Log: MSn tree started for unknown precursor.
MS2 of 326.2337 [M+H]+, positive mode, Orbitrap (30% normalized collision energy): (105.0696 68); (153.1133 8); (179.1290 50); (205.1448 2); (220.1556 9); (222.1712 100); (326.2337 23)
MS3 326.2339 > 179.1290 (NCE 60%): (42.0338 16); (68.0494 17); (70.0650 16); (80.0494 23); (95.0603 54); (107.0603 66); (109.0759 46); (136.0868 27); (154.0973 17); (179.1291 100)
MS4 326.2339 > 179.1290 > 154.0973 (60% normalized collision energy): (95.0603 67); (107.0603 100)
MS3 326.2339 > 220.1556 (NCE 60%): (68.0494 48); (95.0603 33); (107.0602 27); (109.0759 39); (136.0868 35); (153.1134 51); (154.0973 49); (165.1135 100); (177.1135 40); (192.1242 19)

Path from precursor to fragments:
C19H28N5+ -(C10H13N)-> C9H15N4+
C19H28N5+ -(C8H10)-> C11H18N5+
Question: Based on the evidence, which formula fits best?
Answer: C19H27N5
Question: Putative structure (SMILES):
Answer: Cc1cc(N(C)C)nc(N2CCN(C(C)c3ccccc3)CC2)n1
